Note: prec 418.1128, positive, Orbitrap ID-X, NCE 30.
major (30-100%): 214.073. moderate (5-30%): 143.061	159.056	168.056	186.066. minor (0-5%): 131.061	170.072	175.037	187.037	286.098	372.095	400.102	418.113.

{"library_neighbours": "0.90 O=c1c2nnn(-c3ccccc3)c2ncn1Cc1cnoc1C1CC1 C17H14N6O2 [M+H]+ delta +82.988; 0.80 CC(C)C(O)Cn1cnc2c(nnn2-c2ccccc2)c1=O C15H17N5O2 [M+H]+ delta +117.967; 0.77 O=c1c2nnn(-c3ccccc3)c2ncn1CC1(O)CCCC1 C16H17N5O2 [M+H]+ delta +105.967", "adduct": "[M+H]+", "formula": "C19H14F3N5O3", "precursor_ion": "C19H15F3N5O3+", "groups": "alcohol, benzene ring, pyrimidine, trifluoromethyl", "smiles": "O=c1c2nnn(-c3ccccc3)c2ncn1CC(O)c1ccc(OC(F)(F)F)cc1"}
